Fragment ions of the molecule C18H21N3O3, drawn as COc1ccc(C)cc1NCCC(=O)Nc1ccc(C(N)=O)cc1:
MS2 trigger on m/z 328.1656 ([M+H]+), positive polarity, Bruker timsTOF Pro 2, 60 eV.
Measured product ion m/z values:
{77.039, 3} C6H5+ / {91.055, 6} C7H7+ / {105.070, 2} C8H9+ /
{106.066, 5} C7H8N+ / {107.050, 3} C7H7O+ / {107.073, 10} C7H9N+ /
{120.082, 2} C8H10N+ / {134.061, 100} C8H8NO+ / {135.068, 35} C8H9NO+ /
{150.092, 4} C9H12NO+
CCS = 188.9
